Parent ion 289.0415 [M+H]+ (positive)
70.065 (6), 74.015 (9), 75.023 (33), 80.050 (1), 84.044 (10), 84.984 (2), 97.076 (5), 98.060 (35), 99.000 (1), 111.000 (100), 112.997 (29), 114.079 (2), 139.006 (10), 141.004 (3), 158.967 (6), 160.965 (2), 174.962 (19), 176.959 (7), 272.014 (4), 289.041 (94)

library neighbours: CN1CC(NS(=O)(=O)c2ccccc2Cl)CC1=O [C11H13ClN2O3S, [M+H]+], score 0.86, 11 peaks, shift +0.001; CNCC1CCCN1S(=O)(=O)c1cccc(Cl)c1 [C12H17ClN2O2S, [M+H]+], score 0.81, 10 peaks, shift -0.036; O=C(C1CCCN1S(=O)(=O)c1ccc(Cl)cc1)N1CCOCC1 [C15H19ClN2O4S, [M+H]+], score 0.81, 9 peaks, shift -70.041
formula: C11H13ClN2O3S
diagnostic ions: 70.065 = pyrrolinium (proline/pyrrolidine immonium)
smiles: O=C1CCC(CNS(=O)(=O)c2ccccc2Cl)N1
instrument: Bruker timsTOF Pro 2
collision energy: 20/40/60 eV combined
ccs: 160.7
